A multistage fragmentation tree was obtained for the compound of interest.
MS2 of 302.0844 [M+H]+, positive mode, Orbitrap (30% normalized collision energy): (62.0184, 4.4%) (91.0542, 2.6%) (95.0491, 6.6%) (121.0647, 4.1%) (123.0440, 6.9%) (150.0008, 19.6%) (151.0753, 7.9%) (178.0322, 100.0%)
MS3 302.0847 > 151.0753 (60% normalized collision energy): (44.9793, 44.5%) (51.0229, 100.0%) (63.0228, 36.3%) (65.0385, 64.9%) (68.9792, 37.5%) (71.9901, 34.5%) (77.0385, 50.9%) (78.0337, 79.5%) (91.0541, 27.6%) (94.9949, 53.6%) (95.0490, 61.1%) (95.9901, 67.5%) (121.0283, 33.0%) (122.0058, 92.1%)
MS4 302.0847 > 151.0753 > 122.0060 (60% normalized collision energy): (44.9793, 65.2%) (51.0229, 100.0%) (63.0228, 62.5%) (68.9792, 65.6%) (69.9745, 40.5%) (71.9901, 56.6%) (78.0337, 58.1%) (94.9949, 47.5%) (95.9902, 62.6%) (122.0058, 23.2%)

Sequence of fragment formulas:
C16H16NO3S+ -(C7H5NOS)-> C9H11O2+
formula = C16H15NO3S
smiles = COc1ccccc1OCCSc1nc2ccccc2o1
